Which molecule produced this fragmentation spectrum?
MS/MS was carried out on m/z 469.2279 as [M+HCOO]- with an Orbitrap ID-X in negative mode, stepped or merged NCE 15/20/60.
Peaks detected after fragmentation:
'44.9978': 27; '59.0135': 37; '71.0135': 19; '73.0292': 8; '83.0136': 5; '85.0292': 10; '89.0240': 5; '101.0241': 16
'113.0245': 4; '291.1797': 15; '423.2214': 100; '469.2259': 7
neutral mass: 424.2308
precursor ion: C20H37O12-
neutral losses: CH2O2 (formic acid from the adduct) to 423.2214
formula: C19H36O10
class: Lipids and lipid-like molecules > Fatty Acyls > Fatty acyl glycosides
name: (2R,3R,4S,5S,6R)-2-octoxy-6-[[(2S,3R,4S,5R)-3,4,5-trihydroxyoxan-2-yl]oxymethyl]oxane-3,4,5-triol
smiles: OC1C(O)C(COC2OCC(O)C(O)C2O)OC(OCCCCCCCC)C1O
